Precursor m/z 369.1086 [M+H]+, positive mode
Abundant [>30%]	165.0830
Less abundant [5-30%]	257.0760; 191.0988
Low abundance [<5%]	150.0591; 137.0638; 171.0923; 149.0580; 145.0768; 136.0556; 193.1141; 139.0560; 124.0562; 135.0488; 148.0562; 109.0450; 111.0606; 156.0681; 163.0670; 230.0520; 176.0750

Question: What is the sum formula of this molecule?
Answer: C17H18F2N2O3S
Question: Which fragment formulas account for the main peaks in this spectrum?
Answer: 257.0760 C11H14FN2O2S+
Question: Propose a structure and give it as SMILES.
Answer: C1CCS(=O)(=O)N1c1ccc(F)c(NCCOc2ccc(F)cc2)c1
Question: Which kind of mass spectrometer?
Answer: Bruker timsTOF Pro 2
Question: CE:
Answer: 40 eV
Question: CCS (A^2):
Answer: 183.1
